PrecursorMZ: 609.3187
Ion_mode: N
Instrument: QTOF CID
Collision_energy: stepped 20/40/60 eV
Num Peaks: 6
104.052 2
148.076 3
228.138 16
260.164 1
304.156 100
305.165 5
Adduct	[2M-H]-
Neutral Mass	305.1627
Formula	C17H23NO4
Fragments	304.156 C17H22NO4-, 228.138 C15H18NO-
Smiles	C(C(=O)NCc1cccc(C(=O)O)c1)C1CCCC(OC)C1
